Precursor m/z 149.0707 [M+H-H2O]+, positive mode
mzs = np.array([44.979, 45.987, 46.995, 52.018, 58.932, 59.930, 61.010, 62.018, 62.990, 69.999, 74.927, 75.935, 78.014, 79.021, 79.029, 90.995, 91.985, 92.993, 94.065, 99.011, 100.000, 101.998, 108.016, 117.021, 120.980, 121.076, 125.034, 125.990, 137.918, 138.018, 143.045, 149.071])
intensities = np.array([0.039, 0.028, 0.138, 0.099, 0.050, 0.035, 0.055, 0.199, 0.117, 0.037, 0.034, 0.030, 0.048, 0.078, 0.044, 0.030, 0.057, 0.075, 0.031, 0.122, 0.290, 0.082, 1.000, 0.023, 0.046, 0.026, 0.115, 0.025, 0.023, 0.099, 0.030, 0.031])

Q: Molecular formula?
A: C8H10N2O2
Q: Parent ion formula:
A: C8H9N2O+
Q: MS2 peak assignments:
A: 79.029 C4H3N2+
Q: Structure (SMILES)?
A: O=C(O)c1cn2c(n1)CCCC2
Q: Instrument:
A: Orbitrap ID-X
Q: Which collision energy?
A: merged NCE 20/45/60
